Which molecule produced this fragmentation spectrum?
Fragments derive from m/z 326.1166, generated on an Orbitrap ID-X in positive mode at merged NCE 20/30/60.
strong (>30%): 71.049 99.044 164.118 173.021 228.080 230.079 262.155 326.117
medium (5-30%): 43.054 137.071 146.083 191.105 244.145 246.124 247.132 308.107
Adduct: [M+H]+
Neutral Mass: 325.1096
Precursor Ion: C14H20N3O4S+
Formula: C14H19N3O4S
Groups: amide, aniline nitrogen, sulfonamide, benzene ring
Smiles: Cc1cc2c(cc1NC(=O)C1CCOC1)N(C)S(=O)(=O)N2C
